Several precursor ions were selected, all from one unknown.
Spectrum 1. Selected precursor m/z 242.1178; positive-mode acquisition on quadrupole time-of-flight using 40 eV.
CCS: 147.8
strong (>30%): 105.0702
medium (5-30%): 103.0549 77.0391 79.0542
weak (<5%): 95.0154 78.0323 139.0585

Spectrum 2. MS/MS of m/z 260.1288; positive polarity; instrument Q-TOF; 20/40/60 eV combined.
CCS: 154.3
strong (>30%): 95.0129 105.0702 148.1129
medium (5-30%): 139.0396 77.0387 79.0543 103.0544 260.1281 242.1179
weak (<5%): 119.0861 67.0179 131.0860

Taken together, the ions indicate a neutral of 259.1211 from 242.1178 as [M+H-H2O]+, 259.1215 from 260.1288 as [M+H]+.
Formula	C15H17NO3
Fragments	from the [M+H-H2O]+ precursor, 105.0702 C8H9+; 103.0549 C8H7+; 79.0542 C6H7+; 77.0391 C6H5+
Smiles	c1(C(=O)N(CCO)CCc2ccccc2)ccoc1
